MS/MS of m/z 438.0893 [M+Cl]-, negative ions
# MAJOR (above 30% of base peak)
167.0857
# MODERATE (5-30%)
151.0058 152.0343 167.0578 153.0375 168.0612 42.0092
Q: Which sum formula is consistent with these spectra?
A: C22H18ClN5O
Q: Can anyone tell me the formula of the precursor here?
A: C22H18Cl2N5O-
Q: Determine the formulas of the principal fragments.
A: 167.0857 C13H11-
Q: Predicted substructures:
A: amide; benzene ring; aryl chloride
Q: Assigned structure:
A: c1cccc(C(C(=O)NCc2nnnn2-c2ccc(Cl)cc2)c2ccccc2)c1
Q: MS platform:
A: Orbitrap ID-X
Q: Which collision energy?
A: 60% (normalized)
